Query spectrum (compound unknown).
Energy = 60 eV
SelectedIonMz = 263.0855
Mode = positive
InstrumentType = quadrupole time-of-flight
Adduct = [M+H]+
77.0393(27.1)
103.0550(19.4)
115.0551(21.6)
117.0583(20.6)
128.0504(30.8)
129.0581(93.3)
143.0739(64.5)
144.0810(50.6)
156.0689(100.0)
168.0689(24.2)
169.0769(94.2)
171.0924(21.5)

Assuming [M+H]+, what neutral mass results? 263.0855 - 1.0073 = 262.0782 Da.
33 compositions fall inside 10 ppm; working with C13H14N2O2S (+2.4 ppm; RDBE 8).
Reading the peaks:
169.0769 C11H9N2+, loss of C2H6O2S
156.0689 C10H8N2+, loss of C3H7O2S
129.0581 C9H7N+, loss of C4H8NO2S
128.0504 C9H6N+, loss of C4H9NO2S
77.0393 C6H5+, loss of C7H10N2O2S; phenyl
Taken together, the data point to 4-(quinolin-4-yl)-1lambda6-thiomorpholine-1,1-dione (C13H14N2O2S; O=S1(=O)CCN(c2ccnc3ccccc23)CC1).
